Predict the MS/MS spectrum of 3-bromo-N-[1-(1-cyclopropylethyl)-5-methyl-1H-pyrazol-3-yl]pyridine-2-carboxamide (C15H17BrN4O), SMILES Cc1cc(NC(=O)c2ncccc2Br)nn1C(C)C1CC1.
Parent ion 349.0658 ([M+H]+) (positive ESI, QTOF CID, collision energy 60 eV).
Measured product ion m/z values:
155.945;1.00 C5H3BrN+
76.019;0.07 C5H2N+
262.994;0.05 C10H8BrN4+
173.955;0.05
128.933;0.02
157.960;0.02 C5H5BrN+
CCS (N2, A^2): 174.1
